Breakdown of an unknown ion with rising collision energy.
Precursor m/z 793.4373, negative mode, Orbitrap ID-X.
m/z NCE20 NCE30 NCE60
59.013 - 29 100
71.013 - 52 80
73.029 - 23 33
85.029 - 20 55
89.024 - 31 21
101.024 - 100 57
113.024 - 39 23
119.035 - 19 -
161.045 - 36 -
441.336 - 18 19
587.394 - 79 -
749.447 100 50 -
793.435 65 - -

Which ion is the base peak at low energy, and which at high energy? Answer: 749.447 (C41H65O12-) and 59.013 (C2H3O2-), respectively.
adduct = [M-H]-
fragments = 749.447 C41H65O12-; 587.394 C35H55O7-; 441.336 C29H45O3-; 161.045 C6H9O5-; 119.035 C4H7O4-; 113.024 C5H5O3-; 101.024 C4H5O3-; 89.024 C3H5O3-
formula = C42H66O14
class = Terpene glycosides
smiles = C1(C)OC(OC2CCC3(C)C(CCC4(C)C3CC=C3C5C(C)C(C)CCC5(C(=O)O)CCC34C(=O)O)C2(C)C)C(O)C(O)C1OC1OC(CO)C(O)C(O)C1O
